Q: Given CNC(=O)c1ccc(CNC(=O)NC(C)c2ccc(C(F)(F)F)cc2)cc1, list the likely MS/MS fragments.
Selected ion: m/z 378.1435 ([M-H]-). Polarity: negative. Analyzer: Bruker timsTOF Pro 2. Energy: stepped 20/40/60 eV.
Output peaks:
378.142[61][C19H19F3N3O2-]  358.138[144][C19H18F2N3O2-]  338.131[447][C19H17FN3O2-]  318.127[634][C19H16N3O2-]  206.092[63][C10H12N3O2-]  189.066[999][C8H8F3N2-]  178.027[33]  161.070[35][C9H9N2O-]  150.040[24]  145.034[66]  145.029[68][C9H5O2-]  145.027[49][C7H4F3-]  145.023[68]  143.062[42][C9H7N2-]  77.038[50][C6H5-]
Ion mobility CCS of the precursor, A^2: 189.7
